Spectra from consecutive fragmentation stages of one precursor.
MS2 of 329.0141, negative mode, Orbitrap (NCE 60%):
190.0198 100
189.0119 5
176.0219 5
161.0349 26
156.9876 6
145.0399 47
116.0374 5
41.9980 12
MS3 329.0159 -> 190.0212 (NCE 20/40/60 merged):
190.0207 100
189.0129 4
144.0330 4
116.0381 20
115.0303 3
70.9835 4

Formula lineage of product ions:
C16H10ClN2O2S- -(C7H4ClO)-> C9H6N2OS-
Adduct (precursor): [M-H]-. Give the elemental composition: C16H11ClN2O2S. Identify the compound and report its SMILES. O=C(CSc1nc(=O)c2ccccc2[nH]1)c1ccc(Cl)cc1.
